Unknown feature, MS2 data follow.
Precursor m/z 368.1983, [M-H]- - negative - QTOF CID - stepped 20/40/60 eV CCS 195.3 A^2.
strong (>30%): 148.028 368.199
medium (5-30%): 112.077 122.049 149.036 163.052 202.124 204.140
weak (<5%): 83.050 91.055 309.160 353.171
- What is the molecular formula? C21H27N3O3
- SMILES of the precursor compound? COc1ccc(NC(=O)N2CCCC(CO)(Cc3ccccc3)C2)c(C)n1
